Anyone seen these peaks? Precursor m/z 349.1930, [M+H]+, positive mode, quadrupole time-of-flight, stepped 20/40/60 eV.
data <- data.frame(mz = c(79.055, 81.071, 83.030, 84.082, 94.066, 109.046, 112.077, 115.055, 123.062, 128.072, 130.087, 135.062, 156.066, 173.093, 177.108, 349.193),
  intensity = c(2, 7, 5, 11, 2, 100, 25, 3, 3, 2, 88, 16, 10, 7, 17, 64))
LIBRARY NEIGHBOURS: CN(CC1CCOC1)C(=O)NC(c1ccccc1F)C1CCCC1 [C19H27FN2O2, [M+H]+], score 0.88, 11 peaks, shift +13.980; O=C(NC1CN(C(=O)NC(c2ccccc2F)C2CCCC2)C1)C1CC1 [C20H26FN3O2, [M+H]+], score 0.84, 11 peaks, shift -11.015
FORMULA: C19H25FN2O3
FRAGMENTS: 177.108 C12H14F+; 173.093 C7H13N2O3+; 156.066 C7H10NO3+; 135.062 C9H8F+; 130.087 C6H12NO2+; 112.077 C6H10NO+; 109.046 C7H6F+; 84.082 C5H10N+
GROUPS: carboxylic acid; urea; benzene ring; piperidine; aryl fluoride
NAME: 1-{[cyclopentyl(3-fluorophenyl)methyl]carbamoyl}piperidine-4-carboxylic acid
SMILES: O=C(O)C1CCN(C(=O)NC(c2cccc(F)c2)C2CCCC2)CC1
